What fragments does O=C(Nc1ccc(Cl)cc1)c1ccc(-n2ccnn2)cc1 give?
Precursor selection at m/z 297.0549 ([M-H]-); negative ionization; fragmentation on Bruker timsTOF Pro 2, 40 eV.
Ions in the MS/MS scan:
115.0424|6
116.0142|5 = C7H2NO-
116.0509|100
126.0117|8 = C6H5ClN-
151.9908|17 = C7H3ClNO-
228.0220|3 = C13H7ClNO-
229.0300|17
267.0325|4
